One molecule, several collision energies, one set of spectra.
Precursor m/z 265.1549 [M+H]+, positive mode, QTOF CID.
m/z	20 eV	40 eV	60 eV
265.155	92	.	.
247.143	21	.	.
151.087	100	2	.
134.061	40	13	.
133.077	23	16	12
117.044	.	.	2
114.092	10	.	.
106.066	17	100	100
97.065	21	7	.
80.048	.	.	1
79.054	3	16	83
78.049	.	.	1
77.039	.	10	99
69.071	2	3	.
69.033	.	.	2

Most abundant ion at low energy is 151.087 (C8H11N2O+); at high energy it is 106.066 (C7H8N+).
Identify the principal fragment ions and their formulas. 247.143 C14H19N2O2+; 151.087 C8H11N2O+; 134.061 C8H8NO+; 133.077 C8H9N2+; 114.092 C6H12NO+; 106.066 C7H8N+; 97.065 C6H9O+; 79.054 C6H7+
Best-fit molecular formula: C14H20N2O3
Which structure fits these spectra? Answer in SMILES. Cc1ccc(C(=O)NC2(CCO)CCOC2)nc1C
